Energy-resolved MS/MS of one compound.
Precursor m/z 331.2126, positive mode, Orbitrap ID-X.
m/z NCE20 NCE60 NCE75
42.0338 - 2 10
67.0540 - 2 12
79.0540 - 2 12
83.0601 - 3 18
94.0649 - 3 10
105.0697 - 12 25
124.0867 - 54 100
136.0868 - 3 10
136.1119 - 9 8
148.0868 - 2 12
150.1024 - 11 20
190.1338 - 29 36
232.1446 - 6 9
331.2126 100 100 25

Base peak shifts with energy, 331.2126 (C18H27N4O2+) first, then 124.0867 (C6H10N3+) at the top of the ramp.
Ionized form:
[M+H]+
Main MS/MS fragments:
190.1338 C11H16N3+, 150.1024 C8H12N3+, 148.0868 C8H10N3+, 124.0867 C6H10N3+, 105.0697 C8H9+, 94.0649 C6H8N+, 79.0540 C6H7+, 67.0540 C5H7+
Elemental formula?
C18H26N4O2
Report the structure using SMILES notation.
c1c(C)nc(C)nc1N1C2CCC1CC1(C2)CN(C)C(=O)C(C)O1
